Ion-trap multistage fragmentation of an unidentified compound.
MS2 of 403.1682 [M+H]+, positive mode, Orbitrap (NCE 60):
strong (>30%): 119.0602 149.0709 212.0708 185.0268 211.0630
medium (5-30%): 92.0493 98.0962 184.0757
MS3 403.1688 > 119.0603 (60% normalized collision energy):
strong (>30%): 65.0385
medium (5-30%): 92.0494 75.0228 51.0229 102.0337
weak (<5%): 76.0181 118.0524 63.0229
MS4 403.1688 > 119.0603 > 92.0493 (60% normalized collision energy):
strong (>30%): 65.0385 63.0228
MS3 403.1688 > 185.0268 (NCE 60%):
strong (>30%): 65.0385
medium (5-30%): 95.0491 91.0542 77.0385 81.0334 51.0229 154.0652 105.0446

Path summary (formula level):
C21H27N2O4S+ -(C14H20O4S)-> C7H7N2+ -(CHN)-> C6H6N+
C21H27N2O4S+ -(C13H18N2O)-> C8H9O3S+
{"formula": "C21H26N2O4S", "smiles": "CCOc1ccc(S(=O)(=O)Nc2ccccc2C(=O)NC2CCCCC2)cc1"}
